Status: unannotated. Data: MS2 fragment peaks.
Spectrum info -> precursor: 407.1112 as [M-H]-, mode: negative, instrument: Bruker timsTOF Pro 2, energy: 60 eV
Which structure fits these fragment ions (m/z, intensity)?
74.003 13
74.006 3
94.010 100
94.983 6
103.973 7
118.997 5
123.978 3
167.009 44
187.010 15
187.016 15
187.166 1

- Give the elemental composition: C17H18F2N6O2S
- Write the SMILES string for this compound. Cc1cc(N2CCC(NC(=O)c3cc4c(C(F)F)nn(C)c4s3)C2=O)n(C)n1
